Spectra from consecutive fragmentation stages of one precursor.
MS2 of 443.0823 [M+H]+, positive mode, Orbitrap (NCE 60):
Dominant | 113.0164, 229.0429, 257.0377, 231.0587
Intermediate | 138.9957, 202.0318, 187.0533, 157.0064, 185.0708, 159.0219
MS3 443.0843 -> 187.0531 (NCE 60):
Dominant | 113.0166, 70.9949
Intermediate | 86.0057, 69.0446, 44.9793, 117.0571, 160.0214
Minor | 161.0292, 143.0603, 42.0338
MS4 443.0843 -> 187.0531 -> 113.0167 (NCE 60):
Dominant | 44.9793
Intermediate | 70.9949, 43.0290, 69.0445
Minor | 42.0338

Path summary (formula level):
C20H19N4O4S2+ -(C13H8N2O2S)-> C7H11N2O2S+ -(C3H6O2)-> C4H5N2S+
{"formula": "C20H18N4O4S2", "smiles": "CCOC(=O)Cc1csc(NC(=O)c2sc3nc4ccc(OC)cc4cc3c2N)n1"}
